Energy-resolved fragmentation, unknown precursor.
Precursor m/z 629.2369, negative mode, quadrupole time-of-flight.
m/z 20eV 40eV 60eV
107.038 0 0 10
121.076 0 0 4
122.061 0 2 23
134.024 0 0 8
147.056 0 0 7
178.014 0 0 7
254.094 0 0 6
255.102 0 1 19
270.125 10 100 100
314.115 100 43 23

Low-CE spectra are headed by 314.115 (C16H16N3O4-); high-CE spectra are headed by 270.125 (C15H16N3O2-).
Adduct: [2M-H]-
Formula: C16H17N3O4
Smiles: COc1cc(NC(=O)C2CC2c2cnn(C)c2)ccc1C(=O)O
